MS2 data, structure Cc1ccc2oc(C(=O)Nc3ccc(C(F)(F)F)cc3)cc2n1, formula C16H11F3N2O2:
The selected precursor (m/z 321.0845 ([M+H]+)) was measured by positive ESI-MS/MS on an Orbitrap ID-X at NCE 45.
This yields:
79.0541,3 [C6H7+]
104.0493,8 [C7H6N+]
106.0650,5 [C7H8N+]
124.0756,3
134.0599,52 [C8H8NO+]
143.0302,26
159.0551,5 [C9H7N2O+]
160.0391,100 [C9H6NO2+]
301.0782,15 [C16H11F2N2O2+]
321.0842,45 [C16H12F3N2O2+]
